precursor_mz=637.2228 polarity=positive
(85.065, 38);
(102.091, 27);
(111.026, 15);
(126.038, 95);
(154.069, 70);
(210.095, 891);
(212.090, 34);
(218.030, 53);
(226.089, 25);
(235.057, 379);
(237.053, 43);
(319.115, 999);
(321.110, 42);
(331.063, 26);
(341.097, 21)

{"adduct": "[2M+H]+", "neutral_mass": "318.1072", "formula": "C13H22N2O3S2", "rdbe": "4", "smiles": "CN(C)S(=O)(=O)c1ccc(CCNC(=O)C(C)(C)C)s1", "instrument": "Bruker timsTOF Pro 2", "collision_energy": "40 eV", "ccs": "236.0"}
